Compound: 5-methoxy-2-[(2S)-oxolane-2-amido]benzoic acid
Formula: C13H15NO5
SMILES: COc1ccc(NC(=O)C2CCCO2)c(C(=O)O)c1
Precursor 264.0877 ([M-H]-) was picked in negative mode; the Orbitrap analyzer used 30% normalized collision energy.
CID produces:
(107.0378, 3)
(134.0249, 60)
(159.0327, 4)
(164.0719, 2)
(174.0562, 5)
(177.0433, 11)
(192.0668, 24)
(205.0744, 100)
(220.0980, 28)
(264.0877, 12)
